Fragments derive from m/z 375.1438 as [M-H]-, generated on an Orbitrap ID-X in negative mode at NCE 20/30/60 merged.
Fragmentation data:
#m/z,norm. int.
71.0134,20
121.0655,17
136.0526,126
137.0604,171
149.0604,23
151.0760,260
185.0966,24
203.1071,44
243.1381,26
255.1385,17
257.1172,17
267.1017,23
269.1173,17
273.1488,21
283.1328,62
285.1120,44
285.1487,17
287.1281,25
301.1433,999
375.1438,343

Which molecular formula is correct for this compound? C20H24O7. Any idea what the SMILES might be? C=C1C(O)C2(O)OCC34C(CC5C(C)=CC(=O)C(O)C5(C)C23)OC(=O)CC14. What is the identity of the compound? Ailanthone.
